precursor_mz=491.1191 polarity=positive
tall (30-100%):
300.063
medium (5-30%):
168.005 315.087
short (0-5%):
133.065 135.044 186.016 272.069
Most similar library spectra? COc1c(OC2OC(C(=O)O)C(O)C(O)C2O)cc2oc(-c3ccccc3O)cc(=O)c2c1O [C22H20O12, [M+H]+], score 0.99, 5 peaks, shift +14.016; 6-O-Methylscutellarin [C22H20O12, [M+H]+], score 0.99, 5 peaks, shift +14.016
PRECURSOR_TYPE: [M+H]+
Exact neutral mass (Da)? 490.1111
State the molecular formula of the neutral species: C23H22O12
Identify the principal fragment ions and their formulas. 315.087 C17H15O6+, 300.063 C16H12O6+
How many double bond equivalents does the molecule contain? 13
In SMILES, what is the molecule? COc1ccc(-c2cc(=O)c3c(O)c(OC)c(OC4OC(C(=O)O)C(O)C(O)C4O)cc3o2)cc1
Identify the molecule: Comanthoside B
Where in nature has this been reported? Comanthosphace japonica
Instrument: Orbitrap ID-X
Energy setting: 60% (normalized)
